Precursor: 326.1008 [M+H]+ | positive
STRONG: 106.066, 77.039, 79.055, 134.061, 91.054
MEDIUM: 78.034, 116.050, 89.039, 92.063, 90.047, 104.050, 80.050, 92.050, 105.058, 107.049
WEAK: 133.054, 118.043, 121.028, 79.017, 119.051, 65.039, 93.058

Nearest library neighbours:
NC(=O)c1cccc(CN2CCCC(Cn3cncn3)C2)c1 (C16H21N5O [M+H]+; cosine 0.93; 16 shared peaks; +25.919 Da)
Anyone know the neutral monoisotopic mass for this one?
325.0926
Assigned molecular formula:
C16H14F3NO3
Is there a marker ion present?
91.054 = benzyl/tropylium; 77.039 = phenyl
Which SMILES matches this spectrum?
NC(=O)c1cccc(COc2ccccc2OCC(F)(F)F)c1
Which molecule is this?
3-{[2-(2,2,2-trifluoroethoxy)phenoxy]methyl}benzamide
MS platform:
Bruker timsTOF Pro 2
Collision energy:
60 eV
CCS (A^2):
166.0
